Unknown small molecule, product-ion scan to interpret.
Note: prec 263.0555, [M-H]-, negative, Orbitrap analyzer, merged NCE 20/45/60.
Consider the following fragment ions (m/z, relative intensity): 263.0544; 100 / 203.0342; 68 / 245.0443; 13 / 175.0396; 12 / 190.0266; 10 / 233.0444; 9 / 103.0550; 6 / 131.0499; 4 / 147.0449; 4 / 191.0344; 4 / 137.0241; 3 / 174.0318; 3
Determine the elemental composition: C13H12O6
Assigned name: Penialidin F
Candidate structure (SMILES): CC1(O)Cc2oc3cc(O)c(O)cc3c(=O)c2CO1
